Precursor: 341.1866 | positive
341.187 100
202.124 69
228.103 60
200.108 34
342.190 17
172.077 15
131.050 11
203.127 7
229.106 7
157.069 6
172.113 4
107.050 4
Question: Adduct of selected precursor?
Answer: [M+H]+
Question: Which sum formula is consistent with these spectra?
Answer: C20H24N2O3
Question: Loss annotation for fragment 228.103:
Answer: C6H11NO
Question: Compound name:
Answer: rac-N-[(1R,2S,4S)-7-oxabicyclo[2.2.1]heptan-2-yl]spiro[chromene-2,3'-piperidine]-1'-carboxamide
Question: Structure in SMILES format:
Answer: C12CCC(O1)C(NC(=O)N1CCCC3(C=Cc4ccccc4O3)C1)C2
Question: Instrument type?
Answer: Bruker timsTOF Pro 2
Question: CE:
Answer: 20/40/60 eV combined
Question: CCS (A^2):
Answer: 176.1
